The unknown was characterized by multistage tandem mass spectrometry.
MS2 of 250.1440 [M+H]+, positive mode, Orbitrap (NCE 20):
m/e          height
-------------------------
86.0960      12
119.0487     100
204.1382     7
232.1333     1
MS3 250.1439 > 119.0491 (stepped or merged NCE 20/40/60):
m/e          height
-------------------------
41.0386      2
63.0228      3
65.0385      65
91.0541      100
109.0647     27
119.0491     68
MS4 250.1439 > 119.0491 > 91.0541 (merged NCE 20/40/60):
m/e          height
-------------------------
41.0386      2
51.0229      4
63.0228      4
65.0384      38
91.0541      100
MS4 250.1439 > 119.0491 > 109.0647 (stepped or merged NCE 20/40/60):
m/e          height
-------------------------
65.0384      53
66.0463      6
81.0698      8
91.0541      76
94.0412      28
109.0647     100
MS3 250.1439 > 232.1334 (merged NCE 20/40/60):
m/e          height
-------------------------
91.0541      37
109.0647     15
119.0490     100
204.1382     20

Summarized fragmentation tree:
C14H20NO3+ -(C6H13NO2)-> C8H7O+ -(CO)-> C7H7+
C14H20NO3+ -(H2O)-> C14H18NO2+
Question: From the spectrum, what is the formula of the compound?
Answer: C14H19NO3
Question: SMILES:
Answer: Cc1cccc(C(=O)NC(CC(C)C)C(=O)O)c1
